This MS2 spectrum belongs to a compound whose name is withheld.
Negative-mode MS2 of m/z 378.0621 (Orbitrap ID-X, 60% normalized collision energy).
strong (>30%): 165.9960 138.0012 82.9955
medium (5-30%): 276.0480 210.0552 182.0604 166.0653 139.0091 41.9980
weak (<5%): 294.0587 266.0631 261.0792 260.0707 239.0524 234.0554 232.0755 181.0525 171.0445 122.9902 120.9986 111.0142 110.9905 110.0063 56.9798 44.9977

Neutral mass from [M-H]-: 378.0621 + 1.0073 = 379.0694 Da.
Filtering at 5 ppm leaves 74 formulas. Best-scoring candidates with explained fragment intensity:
C9H17F3N5O4PS +0.7 ppm, 100%
C11H15F2N7O2S2 -0.8 ppm, 100%
C18H15F2NO4S +1.0 ppm, 100%
C21H17NO2S2 -1.8 ppm, 100%
C12H19FN5O2PS2 -2.1 ppm, 100%
Coverage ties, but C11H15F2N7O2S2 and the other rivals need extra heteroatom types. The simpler C21H17NO2S2 is right (-1.8 ppm; RDBE 14).
What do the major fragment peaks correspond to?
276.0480 C17H10NOS-, loss of C4H6OS
182.0604 C12H8NO-, loss of C9H8OS2
166.0653 C12H8N-, loss of C9H8O2S2
165.9960 C7H4NO2S-, loss of C14H12S
139.0091 C6H5NOS-, loss of C15H11OS
138.0012 C6H4NOS-, loss of C15H12OS
82.9955 C4H3S-, loss of C17H13NO2S
Fragment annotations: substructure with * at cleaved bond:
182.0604 *CNC(=O)c1cccc2ccccc12
With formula C21H17NO2S2, the structure that explains the spectrum is O=C(NCC(O)(c1ccsc1)c1cccs1)c1cccc2ccccc12.
